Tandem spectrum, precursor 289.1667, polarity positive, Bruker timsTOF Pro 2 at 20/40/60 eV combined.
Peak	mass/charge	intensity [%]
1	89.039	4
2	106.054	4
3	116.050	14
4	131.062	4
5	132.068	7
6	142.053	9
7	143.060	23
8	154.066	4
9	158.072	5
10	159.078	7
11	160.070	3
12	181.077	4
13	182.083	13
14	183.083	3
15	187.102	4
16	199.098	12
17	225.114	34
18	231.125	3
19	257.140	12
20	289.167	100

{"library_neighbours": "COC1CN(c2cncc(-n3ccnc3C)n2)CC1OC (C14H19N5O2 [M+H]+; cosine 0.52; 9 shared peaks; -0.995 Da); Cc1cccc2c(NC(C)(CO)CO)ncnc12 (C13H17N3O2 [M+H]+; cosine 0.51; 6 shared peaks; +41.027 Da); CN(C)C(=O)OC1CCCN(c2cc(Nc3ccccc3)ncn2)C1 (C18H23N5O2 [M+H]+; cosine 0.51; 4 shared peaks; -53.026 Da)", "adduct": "[M+H]+", "candidate_formulas": "C15H20N4O2 (+2.8 ppm), C12H24ClF3N2 (+4.9 ppm), C9H22F2N4O4 (-5.2 ppm), C14H24O6 (+7.4 ppm), C8H17FN10O (+8.1 ppm); 16 CHNOPSFCl formulas within 10 ppm", "formula": "C15H20N4O2", "precursor_ion": "C15H21N4O2+", "fragments": "257.140 C14H17N4O+, 225.114 C13H13N4+, 199.098 C11H11N4+, 143.060 C9H7N2+, 142.053 C9H6N2+", "smiles": "COC1CN(c2cccc(-n3cc(C)cn3)n2)CC1OC"}
